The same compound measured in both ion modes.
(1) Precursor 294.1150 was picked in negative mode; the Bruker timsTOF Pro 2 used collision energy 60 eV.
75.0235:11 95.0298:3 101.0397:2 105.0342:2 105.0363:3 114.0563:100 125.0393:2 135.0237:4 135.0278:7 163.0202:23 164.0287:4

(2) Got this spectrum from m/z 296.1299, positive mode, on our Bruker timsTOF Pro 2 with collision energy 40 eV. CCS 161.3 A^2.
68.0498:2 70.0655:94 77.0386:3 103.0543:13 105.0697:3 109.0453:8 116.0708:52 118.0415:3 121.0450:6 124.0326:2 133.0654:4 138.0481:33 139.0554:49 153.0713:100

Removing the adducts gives 295.1223 from 294.1150 as [M-H]-; 295.1226 from 296.1299 as [M+H]+.
FORMULA	C15H18FNO4
FRAGMENTS	from the [M-H]- precursor, 164.0287 C9H5FO2-; 163.0202 C9H4FO2-; 114.0563 C5H8NO2-; 75.0235 C6H3-
SMILES	O=C(O)C1CCCN1C(=O)CCc1cccc(OC)c1F
